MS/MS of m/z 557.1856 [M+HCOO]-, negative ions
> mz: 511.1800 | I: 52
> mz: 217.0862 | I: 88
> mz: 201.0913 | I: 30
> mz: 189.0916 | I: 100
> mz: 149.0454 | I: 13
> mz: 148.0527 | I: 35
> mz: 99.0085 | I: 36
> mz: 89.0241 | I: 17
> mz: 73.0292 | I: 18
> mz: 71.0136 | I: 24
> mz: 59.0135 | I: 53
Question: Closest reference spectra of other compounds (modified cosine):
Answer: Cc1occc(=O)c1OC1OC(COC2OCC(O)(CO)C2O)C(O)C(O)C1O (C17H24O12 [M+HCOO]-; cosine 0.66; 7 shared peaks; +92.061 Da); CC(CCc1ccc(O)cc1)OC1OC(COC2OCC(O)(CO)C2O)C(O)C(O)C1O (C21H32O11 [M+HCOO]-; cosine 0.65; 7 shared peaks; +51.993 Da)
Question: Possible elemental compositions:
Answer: C21H32N6O5S2 (-0.3 ppm), C14H30F2N6O12 (-3.1 ppm), C24H32O12 (-3.9 ppm); 202 CHNOPSFCl formulas within 5 ppm
Question: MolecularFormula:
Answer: C24H32O12
Question: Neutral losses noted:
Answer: CH2O2 (formic acid from the adduct) to 511.1800
Question: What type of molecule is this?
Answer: Organooxygen compounds / Carbohydrates and carbohydrate conjugates
Question: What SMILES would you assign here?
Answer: C=C(COC1OC(COC2OCC(O)(CO)C2O)C(O)C(O)C1O)C1Cc2cc(C(C)=O)ccc2O1
Question: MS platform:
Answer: Orbitrap ID-X
Question: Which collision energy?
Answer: merged NCE 15/20/60
